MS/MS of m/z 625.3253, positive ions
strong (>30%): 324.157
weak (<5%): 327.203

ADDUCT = [2M+Na]+
FORMULA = C18H23NO3
RDBE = 8
INSTRUMENT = Bruker timsTOF Pro 2
COLLISION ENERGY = stepped 20/40/60 eV
CCS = 250.8
